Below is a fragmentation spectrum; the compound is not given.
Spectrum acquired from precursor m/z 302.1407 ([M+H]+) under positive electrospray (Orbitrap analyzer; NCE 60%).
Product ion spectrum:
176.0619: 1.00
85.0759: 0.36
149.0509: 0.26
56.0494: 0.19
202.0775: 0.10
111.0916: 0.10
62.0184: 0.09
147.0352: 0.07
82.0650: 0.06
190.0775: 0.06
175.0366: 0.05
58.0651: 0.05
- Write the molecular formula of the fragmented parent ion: C15H17FN5O+
- Annotate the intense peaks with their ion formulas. 202.0775 C11H9FN3+, 176.0619 C9H7FN3+, 149.0509 C8H6FN2+, 85.0759 C4H9N2+, 56.0494 C3H6N+
- The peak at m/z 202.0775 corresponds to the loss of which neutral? C4H8N2O
- Formula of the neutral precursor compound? C15H16FN5O
- Write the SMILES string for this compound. O=C1CN(C2CN(c3ncnc4ccc(F)cc34)C2)CCN1
